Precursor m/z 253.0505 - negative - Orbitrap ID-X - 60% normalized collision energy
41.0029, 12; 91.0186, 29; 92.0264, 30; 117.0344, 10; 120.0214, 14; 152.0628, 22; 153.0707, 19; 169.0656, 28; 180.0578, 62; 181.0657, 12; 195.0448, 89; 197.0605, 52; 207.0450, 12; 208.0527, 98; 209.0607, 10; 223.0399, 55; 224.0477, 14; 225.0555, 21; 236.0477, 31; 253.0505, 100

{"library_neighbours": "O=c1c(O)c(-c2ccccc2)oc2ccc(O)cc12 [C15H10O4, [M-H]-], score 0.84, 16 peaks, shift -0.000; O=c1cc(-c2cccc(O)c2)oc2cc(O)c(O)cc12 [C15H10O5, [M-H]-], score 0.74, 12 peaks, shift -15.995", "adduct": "[M-H]-", "neutral_mass": "254.0579", "candidate_formulas": "C15H10O4 (-0.5 ppm), C9H11N4O3P (+3.5 ppm), C10H10F4O3 (+4.6 ppm); 15 CHNOPSFCl formulas within 5 ppm", "formula": "C15H10O4", "fragments": "236.0477 C15H8O3-; 225.0555 C14H9O3-; 208.0527 C14H8O2-", "groups": "phenol; benzene ring", "smiles": "O=c1c(O)c(-c2ccccc2)oc2cc(O)ccc12", "name": "3,7-dihydroxyflavone", "reported_from": "Zuccagnia punctata"}
